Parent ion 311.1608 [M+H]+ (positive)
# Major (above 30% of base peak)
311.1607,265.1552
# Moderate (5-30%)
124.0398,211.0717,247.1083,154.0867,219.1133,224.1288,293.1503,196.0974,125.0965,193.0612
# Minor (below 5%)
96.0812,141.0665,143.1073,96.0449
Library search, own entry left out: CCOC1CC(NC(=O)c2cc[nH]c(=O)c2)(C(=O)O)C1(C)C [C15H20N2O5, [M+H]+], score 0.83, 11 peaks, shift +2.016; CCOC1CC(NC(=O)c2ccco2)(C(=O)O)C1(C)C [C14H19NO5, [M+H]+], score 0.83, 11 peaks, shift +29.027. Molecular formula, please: C15H22N2O5. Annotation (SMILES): CCOC1CC(NC(=O)c2oc(C)nc2C)(C(=O)O)C1(C)C. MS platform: Bruker timsTOF Pro 2. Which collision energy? 20 eV. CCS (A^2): 171.4.
